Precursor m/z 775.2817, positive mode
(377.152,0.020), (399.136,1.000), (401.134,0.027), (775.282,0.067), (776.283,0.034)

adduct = [2M+Na]+
formula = C19H24N2O4S
instrument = Bruker timsTOF Pro 2
collision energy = 20 eV
ccs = 258.6
